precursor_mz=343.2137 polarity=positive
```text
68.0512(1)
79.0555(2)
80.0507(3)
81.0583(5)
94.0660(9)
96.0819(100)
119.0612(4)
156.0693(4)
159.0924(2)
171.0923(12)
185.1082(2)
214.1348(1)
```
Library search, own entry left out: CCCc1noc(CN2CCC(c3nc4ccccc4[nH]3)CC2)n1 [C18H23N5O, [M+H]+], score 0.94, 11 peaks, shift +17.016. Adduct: [M+H]+. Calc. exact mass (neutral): 342.2056. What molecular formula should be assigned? C19H26N4O2. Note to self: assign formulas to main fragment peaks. 171.0923 C11H11N2+, 119.0612 C7H7N2+, 96.0819 C6H10N+, 94.0660 C6H8N+, 81.0583 C5H7N+. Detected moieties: amide, tertiary amine, benzene ring, piperidine, morpholine, imidazole. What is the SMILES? O=C(CCN1CCC(c2nc3ccccc3[nH]2)CC1)N1CCOCC1. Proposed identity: 3-[4-(1H-1,3-benzodiazol-2-yl)piperidin-1-yl]-1-(morpholin-4-yl)propan-1-one. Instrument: Bruker timsTOF Pro 2. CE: 60 eV. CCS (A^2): 183.1.
